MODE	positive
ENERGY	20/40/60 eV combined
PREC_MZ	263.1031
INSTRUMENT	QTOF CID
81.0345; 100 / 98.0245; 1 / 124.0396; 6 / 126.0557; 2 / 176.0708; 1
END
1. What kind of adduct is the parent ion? [M+H]+
2. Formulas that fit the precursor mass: C13H20ClFS (0.0 ppm), C13H14N2O4 (+1.8 ppm), C16H13F3 (-4.2 ppm), C12H17F2O2P (+9.2 ppm); 21 CHNOPSFCl formulas within 10 ppm
3. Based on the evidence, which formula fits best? C13H14N2O4
4. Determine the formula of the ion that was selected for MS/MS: C13H15N2O4+
5. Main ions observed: 124.0396 C6H6NO2+; 81.0345 C5H5O+
6. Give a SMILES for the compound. C(c1ccoc1)N(C)C(=O)c1noc2c1COCC2
